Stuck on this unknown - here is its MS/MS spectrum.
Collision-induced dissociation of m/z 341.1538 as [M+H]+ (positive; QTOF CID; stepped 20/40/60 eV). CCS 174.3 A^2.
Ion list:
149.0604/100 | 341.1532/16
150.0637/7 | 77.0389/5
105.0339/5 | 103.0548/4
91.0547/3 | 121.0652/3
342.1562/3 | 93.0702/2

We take [M+H]+, so the intact neutral weighs 341.1538 - 1.0073 = 340.1465 Da.
Of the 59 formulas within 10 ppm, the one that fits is C16H24N2O4S (+2.5 ppm, RDBE 6).
Reading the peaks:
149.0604 C9H9O2+, loss of C7H16N2O2S
105.0339 C7H5O+, loss of C9H20N2O3S
103.0548 C8H7+, loss of C8H18N2O4S
91.0547 C7H7+, loss of C9H18N2O4S; benzyl/tropylium
77.0389 C6H5+, loss of C10H20N2O4S; phenyl
Fragment-to-structure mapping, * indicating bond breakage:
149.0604 *Cc1cccc2c1OCCO2
Candidate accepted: CC1CN(S(C)(=O)=O)CCC1NCc1cccc2c1OCCO2, C16H24N2O4S.
